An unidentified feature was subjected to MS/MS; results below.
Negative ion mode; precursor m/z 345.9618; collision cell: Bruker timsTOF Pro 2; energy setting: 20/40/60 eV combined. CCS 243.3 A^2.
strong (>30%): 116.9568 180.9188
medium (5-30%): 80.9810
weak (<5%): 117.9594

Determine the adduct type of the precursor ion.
[M-H]-
Which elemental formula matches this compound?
C12H10ClNO5S2
Can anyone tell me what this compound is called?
(2S)-2-(5-chlorothiophene-2-sulfonamido)-2-(4-hydroxyphenyl)acetic acid
Annotation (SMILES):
O=C(O)C(NS(=O)(=O)c1ccc(Cl)s1)c1ccc(O)cc1
